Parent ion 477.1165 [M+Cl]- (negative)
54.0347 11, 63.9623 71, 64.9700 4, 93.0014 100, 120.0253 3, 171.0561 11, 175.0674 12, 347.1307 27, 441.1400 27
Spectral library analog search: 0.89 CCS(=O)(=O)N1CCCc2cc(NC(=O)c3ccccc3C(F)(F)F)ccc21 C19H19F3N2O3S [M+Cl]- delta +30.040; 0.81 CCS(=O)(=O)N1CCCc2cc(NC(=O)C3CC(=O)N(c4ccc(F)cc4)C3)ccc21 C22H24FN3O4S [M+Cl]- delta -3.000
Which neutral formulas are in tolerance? C22H23FN4O3S (-0.9 ppm), C14H27N4O10P (+1.4 ppm), C19H21F3N4O5 (+1.6 ppm), C16H23ClN8O5 (-2.0 ppm), C15H30Cl2F2N2O6 (+5.0 ppm); 121 CHNOPSFCl formulas within 5 ppm
Proposed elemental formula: C22H23FN4O3S
Annotated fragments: 441.1400 C22H22FN4O3S-; 347.1307 C20H16FN4O-; 93.0014 C2H5O2S-; 63.9623 O2S-; 54.0347 C3H4N-
Molecular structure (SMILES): CCS(=O)(=O)N1CCCc2cc(NC(=O)c3cc(-c4ccc(F)cc4)nn3C)ccc21
Instrument: Orbitrap ID-X, MSn scans merged into one pseudo-MS2
Collision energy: merged NCE 15/20/40/60
